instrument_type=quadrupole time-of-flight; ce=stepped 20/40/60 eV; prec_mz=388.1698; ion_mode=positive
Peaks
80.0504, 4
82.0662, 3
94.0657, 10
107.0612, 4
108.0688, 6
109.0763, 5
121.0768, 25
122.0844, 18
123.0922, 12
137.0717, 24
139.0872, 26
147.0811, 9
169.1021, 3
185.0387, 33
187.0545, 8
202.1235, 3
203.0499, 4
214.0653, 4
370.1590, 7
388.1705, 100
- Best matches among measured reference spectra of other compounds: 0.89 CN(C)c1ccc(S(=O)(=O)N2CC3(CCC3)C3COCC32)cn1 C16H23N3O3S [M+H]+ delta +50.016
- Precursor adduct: [M+H]+
- Which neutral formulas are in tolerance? C15H28F2NO6P (+0.8 ppm), C20H25N3O3S (+2.2 ppm), C11H24F2N7O4P (+7.7 ppm); 93 CHNOPSFCl formulas within 10 ppm
- Predicted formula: C20H25N3O3S
- Peak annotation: 147.0811 C10H11O+; 123.0922 C7H11N2+; 122.0844 C7H10N2+; 121.0768 C7H9N2+; 94.0657 C6H8N+
- What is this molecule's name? 5-({3,4-dihydrospiro[2-benzopyran-1,4'-piperidin]-1'-yl}sulfonyl)-N,N-dimethylpyridin-2-amine
- Putative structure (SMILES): CN(C)c1ccc(S(=O)(=O)N2CCC3(CC2)OCCc2ccccc23)cn1
